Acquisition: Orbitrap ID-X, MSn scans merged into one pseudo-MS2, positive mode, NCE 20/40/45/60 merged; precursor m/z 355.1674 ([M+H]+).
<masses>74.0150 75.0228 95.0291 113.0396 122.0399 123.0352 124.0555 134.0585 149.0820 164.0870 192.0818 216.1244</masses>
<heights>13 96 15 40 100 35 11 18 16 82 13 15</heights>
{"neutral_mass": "354.1604", "precursor_ion": "C18H20FN6O+", "fragments": "164.0870 C10H11FN+; 122.0399 C7H5FN+; 75.0228 C6H3+", "formula": "C18H19FN6O", "groups": "lactam, benzene ring, pyrimidine, aryl fluoride", "smiles": "CCc1cc(NC2CCCN(c3ccccc3F)C2=O)n2ncnc2n1"}
